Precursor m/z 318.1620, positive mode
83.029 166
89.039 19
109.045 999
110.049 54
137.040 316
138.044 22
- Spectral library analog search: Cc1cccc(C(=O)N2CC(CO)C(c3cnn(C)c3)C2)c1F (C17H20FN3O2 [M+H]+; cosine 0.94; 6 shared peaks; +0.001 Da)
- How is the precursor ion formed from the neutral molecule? [M+H]+
- Possible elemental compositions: C17H20FN3O2 (+2.4 ppm), C17H23N3OS (-4.6 ppm), C14H21F6N (-9.8 ppm); 31 CHNOPSFCl formulas within 10 ppm
- So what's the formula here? C17H20FN3O2
- Which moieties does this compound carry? amide, benzene ring, aryl fluoride
- Inferred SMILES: C1C(Cc2nnc(C)o2)CCC1NC(=O)c1ccc(F)cc1C
- Instrument: Bruker timsTOF Pro 2
- Energy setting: 60 eV
- CCS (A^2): 173.2
